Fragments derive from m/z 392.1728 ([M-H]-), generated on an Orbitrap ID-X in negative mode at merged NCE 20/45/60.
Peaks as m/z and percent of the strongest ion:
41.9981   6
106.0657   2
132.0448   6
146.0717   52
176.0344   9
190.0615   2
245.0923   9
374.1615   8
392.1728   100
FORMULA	C21H23N5O3
GROUPS	amide, benzene ring, pyridine, morpholine, pyrazole
SMILES	c1c(C(=O)Nc2cccc(C(=O)N3CCOCC3)c2C)cnc2c1c(C)nn2C
